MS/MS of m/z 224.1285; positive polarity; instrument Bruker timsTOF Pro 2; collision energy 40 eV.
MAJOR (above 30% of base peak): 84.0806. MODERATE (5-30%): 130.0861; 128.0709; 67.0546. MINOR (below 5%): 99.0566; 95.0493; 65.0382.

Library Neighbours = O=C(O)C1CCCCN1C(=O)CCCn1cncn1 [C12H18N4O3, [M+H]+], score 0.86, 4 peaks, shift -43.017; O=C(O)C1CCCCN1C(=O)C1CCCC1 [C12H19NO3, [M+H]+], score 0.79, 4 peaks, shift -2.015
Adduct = [M+H-CH3OH]+
Neutral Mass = 255.1471
Candidate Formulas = C13H21NO4 (+1.5 ppm), C7H22N5O3P (+5.5 ppm), C14H22FNS (+6.8 ppm), C11H18FN5O (-8.2 ppm); 8 CHNOPSFCl formulas within 10 ppm
Formula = C13H21NO4
Fragments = 130.0861 C6H12NO2+; 128.0709 C6H10NO2+; 84.0806 C5H10N+; 67.0546 C5H7+
Diagnostic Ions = 84.0806 = tetrahydropyridinium (piperidine type)
Smiles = COC1(CC(=O)N2CCCCC2C(=O)O)CCC1
